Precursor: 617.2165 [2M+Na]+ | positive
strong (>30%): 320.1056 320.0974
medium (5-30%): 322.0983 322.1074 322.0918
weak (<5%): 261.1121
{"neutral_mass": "297.1132", "formula": "C15H20ClNO3", "precursor_ion": "C30H40Cl2N2NaO6+", "instrument": "Bruker timsTOF Pro 2", "collision_energy": "20/40/60 eV combined", "ccs": "245.4"}
